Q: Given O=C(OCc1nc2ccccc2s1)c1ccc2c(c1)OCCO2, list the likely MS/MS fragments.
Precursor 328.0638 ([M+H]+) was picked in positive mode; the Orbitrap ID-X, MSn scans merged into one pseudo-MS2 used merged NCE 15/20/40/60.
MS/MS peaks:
HIGH (>30%):
107.0126 [C6H3O2+], 148.0213 [C8H6NS+], 163.0390 [C9H7O3+]
MID (5-30%):
44.9793, 51.0229, 55.0178, 79.0177 [C5H3O+], 79.0541 [C6H7+]
